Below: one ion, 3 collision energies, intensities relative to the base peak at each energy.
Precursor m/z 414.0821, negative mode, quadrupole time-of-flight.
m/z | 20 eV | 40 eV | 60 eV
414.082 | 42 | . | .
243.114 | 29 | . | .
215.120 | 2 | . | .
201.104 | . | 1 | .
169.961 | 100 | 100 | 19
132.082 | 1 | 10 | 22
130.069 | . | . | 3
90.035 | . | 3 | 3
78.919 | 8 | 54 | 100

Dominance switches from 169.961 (C6H5BrN-) to 78.919 (Br-) across the collision energy range.
- Which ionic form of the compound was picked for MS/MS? [M-H]-
- Interpreted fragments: 243.114 C14H15N2O2-; 169.961 C6H5BrN-; 132.082 C9H10N-; 78.919 Br-
- Formula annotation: C20H22BrN3O2
- Structural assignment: N(C(=O)CN(C)CC(=O)Nc1ccc2c(c1)CCC2)c1ccccc1Br
